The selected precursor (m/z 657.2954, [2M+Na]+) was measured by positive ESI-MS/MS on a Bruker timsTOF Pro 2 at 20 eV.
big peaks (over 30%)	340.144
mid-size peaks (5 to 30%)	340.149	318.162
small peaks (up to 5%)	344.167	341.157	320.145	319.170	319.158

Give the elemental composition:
C17H20FN3O2
Formula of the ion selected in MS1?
C34H40F2N6NaO4+
